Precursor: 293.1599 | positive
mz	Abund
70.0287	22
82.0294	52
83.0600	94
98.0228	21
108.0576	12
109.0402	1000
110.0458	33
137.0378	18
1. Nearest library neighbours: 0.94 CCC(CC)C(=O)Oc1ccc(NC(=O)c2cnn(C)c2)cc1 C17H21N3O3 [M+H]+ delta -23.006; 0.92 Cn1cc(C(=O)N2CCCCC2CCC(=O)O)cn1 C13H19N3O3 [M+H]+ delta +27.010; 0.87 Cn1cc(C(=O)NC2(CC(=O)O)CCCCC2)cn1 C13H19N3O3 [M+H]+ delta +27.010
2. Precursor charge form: [M+H]+
3. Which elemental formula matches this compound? C14H20N4O3
4. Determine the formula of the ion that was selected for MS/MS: C14H21N4O3+
5. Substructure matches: amide, imide, pyrazole
6. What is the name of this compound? N-(2,5-dioxopyrrolidin-3-yl)-5-methyl-1-(3-methylbutyl)-1H-pyrazole-4-carboxamide
7. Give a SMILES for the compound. Cc1c(C(=O)NC2CC(=O)NC2=O)cnn1CCC(C)C
8. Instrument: Bruker timsTOF Pro 2
9. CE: 60 eV
10. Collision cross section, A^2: 179.0
